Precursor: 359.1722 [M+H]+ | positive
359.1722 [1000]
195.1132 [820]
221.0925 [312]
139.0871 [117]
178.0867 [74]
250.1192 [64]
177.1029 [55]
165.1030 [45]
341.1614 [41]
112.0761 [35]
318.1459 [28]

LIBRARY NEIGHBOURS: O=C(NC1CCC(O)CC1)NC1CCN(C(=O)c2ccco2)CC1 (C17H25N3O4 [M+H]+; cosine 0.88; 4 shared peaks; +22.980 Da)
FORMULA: C18H22N4O4
SMILES: COc1ccc(C2OCCC2NC(=O)Nc2c(C)noc2C2CC2)cn1
INSTRUMENT: Bruker timsTOF Pro 2
COLLISION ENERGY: 20 eV
CCS: 190.6
